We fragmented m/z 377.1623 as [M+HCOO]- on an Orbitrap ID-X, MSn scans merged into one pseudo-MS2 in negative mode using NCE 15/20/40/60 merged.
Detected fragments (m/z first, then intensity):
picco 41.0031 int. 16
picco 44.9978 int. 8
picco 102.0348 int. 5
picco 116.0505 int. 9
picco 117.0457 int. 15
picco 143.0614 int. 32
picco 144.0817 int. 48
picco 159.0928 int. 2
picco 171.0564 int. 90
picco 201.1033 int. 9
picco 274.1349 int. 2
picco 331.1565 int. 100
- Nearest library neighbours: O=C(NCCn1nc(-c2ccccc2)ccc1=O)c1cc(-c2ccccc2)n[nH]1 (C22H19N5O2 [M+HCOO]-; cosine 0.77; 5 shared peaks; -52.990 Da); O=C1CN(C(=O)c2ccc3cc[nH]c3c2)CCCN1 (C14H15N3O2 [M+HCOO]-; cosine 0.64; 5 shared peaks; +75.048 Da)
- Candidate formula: C20H20N4O
- Number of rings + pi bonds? 13
- Putative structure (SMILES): CC(c1cccc(C#N)c1)N(C)C(=O)CCc1[nH]nc2ccccc12
- So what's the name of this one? N-[1-(3-cyanophenyl)ethyl]-3-(1H-indazol-3-yl)-N-methylpropanamide
